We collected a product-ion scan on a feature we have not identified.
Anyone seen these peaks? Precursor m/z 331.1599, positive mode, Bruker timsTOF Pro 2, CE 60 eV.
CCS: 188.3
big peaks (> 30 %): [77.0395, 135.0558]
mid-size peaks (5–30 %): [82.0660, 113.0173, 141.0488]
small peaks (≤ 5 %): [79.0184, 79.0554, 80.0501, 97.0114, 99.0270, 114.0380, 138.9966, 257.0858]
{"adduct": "[M+H]+", "neutral_mass": "330.1514", "precursor_ion": "C17H23N4OS+", "fragments": "141.0488 C6H9N2S+; 135.0558 C7H7N2O+; 113.0173 C4H5N2S+", "formula": "C17H22N4OS", "rdbe": "9", "groups": "amide; pyrazole; thiazole", "name": "1-tert-butyl-3-cyclopropyl-N-(4-cyclopropyl-1,3-thiazol-2-yl)-1H-pyrazole-5-carboxamide", "smiles": "CC(C)(C)n1nc(C2CC2)cc1C(=O)Nc1nc(C2CC2)cs1"}
